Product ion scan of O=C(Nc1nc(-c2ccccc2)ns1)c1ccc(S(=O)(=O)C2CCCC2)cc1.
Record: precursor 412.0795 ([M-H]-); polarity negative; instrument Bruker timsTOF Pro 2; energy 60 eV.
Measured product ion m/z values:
  144.033  100
  277.066  10
  118.030  9 C7H4NO-
  209.003  8
  161.036  7
  279.047  5
Ion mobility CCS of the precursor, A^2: 205.7
